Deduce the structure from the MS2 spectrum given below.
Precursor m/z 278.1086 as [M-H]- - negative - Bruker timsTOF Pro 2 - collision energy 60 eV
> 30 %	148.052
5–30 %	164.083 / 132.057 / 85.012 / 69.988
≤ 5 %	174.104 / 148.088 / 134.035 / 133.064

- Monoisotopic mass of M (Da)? 279.1154
- Give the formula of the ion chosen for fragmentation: C12H16N5OS-
- Dominant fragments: 164.083 C8H10N3O-; 148.088 C8H10N3-; 148.052 C7H6N3O-; 132.057 C7H6N3-
- Formula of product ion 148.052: C7H6N3O-
- Product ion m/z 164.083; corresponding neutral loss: C4H6N2S
- Neutral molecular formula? C12H17N5OS
- What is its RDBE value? 7
- What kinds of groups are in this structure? amide, pyrazole
- Compound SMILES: CCc1nnsc1C(=O)Nc1cc(C(C)(C)C)n[nH]1
